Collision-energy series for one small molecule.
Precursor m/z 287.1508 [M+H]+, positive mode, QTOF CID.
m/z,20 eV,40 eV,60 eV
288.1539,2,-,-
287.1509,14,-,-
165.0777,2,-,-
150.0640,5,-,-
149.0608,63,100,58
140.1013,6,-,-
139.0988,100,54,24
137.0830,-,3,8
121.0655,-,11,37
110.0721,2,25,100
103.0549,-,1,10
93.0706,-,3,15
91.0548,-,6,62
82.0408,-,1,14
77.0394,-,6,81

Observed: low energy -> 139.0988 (C6H11N4+) base peak; high energy -> 110.0721 (C5H8N3+) base peak.
Q: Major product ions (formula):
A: 149.0608 C9H9O2+; 139.0988 C6H11N4+; 121.0655 C8H9O+; 110.0721 C5H8N3+; 103.0549 C8H7+; 93.0706 C7H9+; 91.0548 C7H7+; 82.0408 C3H4N3+
Q: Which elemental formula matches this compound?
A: C15H18N4O2
Q: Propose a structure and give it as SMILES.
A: Cc1ccc(C(=O)N2CCC(c3nnc[nH]3)C2)c(O)c1C
